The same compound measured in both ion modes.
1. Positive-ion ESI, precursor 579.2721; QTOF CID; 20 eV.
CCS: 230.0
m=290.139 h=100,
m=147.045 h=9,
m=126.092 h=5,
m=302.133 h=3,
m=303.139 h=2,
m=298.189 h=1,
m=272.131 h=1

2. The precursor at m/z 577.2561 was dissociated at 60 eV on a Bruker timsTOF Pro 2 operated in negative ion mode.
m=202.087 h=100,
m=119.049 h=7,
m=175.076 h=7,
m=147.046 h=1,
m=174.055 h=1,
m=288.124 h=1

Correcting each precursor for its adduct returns 289.1324 from 579.2721 as [2M+H]+; 289.1317 from 577.2561 as [2M-H]-.
- State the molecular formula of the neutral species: C16H19NO4
- Product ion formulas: from the [2M-H]- precursor, 202.087 C12H12NO2-, 119.049 C8H7O-
- Write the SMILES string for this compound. c12ccc(C(=O)N(CC(C)C(=O)O)C3CC3)cc1CCO2
